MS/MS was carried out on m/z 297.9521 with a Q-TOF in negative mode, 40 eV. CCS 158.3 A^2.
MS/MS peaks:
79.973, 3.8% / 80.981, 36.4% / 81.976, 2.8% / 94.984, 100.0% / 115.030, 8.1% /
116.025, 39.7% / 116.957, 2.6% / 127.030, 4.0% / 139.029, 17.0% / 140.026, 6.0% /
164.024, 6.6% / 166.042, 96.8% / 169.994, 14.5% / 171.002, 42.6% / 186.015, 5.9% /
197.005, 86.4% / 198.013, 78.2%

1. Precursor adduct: [M-H]-
2. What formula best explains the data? C10H6ClN3O2S2
3. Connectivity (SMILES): N#Cc1ccnc(NS(=O)(=O)c2ccc(Cl)s2)c1
4. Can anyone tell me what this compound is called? 5-chloro-N-(4-cyanopyridin-2-yl)thiophene-2-sulfonamide
